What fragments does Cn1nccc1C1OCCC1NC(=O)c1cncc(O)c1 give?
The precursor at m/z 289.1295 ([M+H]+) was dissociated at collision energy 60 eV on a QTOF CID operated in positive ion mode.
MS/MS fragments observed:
m/z | Abund
151.0876 | 0.06
122.0244 | 0.12
109.0405 | 0.05
95.0609 | 0.12
94.0293 | 1.00
83.0609 | 0.16
76.0186 | 0.10
Collision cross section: 170.9
